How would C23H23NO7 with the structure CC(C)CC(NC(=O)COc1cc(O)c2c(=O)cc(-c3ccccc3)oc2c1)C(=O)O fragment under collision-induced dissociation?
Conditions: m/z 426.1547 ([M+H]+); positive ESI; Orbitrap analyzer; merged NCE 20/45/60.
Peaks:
# 30-100%
426.1558 [C23H24NO7+], 267.0647 [C16H11O4+], 255.0649 [C15H11O4+], 237.0547 [C15H9O3+]
# 5-30%
380.1500 [C22H22NO5+], 295.0602 [C17H11O5+], 239.0702 [C15H11O3+], 233.0820, 107.0126, 88.0390 [C3H6NO2+], 86.0961 [C5H12N+], 42.0337 [C2H4N+]
# 0-5%
408.1464, 261.0765, 153.0183 [C7H5O4+], 120.0805 [C8H10N+], 98.0960 [C6H12N+]
